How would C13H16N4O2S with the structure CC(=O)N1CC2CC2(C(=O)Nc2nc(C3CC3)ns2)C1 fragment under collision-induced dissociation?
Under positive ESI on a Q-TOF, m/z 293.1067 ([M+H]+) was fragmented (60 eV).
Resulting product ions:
65.0390	12
67.0419	58
75.0014	4
80.0498	23
81.0336	12
82.0290	4
82.0655	100
83.0492	4
92.0498	41
100.0216	19
110.0605	100
142.0439	4
Ion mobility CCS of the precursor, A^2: 166.9
